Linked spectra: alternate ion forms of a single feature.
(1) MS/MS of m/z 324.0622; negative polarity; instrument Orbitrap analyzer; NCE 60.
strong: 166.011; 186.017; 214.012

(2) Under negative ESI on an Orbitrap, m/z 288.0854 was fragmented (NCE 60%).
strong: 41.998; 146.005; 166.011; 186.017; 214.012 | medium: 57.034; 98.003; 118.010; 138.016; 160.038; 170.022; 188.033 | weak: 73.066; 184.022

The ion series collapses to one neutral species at 289.0928 from 324.0622 as [M+Cl]-; 289.0927 from 288.0854 as [M-H]-.
formula: C13H14F3NO3
fragments: from the [M-H]- precursor, 214.012 C9H3F3NO2-, 186.017 C8H3F3NO-, 166.011 C8H2F2NO-, 146.005 C8HFNO-, 41.998 CNO-
smiles: CC(C)(C)OC(=O)Nc1cc(C=O)cc(C(F)(F)F)c1
